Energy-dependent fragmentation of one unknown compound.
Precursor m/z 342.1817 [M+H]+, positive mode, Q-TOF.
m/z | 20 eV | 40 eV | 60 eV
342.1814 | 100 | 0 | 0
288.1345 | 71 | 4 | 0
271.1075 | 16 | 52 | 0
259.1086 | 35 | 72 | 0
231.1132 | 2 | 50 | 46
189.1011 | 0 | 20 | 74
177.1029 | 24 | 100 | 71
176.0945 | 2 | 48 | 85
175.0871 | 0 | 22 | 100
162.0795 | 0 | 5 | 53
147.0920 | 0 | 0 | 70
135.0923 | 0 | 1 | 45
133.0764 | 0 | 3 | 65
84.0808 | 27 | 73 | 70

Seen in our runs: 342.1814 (C19H24N3O3+) tops the low-energy scan, 175.0871 (C10H11N2O+) tops the high-energy scan.
- Molecular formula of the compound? C19H23N3O3
- Title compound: 1-(cyclopropylmethyl)-N-(1-methyl-2-oxo-1,2,3,4-tetrahydroquinolin-6-yl)-5-oxopyrrolidine-3-carboxamide
- 2D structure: CN1C(=O)CCc2cc(NC(=O)C3CC(=O)N(CC4CC4)C3)ccc21
